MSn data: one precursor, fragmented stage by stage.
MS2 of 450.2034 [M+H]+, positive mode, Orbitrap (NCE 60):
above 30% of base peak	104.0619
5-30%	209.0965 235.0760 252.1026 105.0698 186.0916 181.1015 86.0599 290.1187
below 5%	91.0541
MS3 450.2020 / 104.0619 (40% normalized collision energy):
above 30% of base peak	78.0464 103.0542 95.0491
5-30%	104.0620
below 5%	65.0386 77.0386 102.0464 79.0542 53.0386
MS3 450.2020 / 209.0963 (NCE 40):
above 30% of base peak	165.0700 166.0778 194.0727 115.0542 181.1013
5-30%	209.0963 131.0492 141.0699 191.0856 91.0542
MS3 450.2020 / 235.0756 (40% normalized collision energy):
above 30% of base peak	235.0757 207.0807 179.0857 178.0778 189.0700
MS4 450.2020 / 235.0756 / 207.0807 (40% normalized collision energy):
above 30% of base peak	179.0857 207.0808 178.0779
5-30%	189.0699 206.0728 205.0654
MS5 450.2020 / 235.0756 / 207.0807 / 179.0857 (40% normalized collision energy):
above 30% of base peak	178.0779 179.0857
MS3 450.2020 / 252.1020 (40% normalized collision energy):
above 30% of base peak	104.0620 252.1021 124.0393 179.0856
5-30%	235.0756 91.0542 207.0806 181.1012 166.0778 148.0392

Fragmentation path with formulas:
C25H28N3O5+, minus C17H20N3O5 gives C8H8+
C25H28N3O5+, minus C10H15N3O4 gives C15H13O+
C25H28N3O5+, minus C9H17N3O3 gives C16H11O2+, minus CO gives C15H11O+, minus CO gives C14H11+
C25H28N3O5+, minus C9H14N2O3 gives C16H14NO2+
{"formula": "C25H27N3O5", "smiles": "O=C1CCC(N2Cc3c(OCc4ccc(CN5CCOCC5)cc4)cccc3C2=O)C(=O)N1", "name": "Iberdomide"}
